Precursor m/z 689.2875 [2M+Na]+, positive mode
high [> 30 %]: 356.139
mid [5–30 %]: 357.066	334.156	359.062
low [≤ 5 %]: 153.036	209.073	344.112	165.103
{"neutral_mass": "333.1489", "formula": "C17H20FN3O3", "smiles": "COc1ccc(C(=O)NC2CCC(Cc3nnc(C)o3)C2)cc1F", "instrument": "Bruker timsTOF Pro 2", "collision_energy": "40 eV", "ccs": "247.0"}
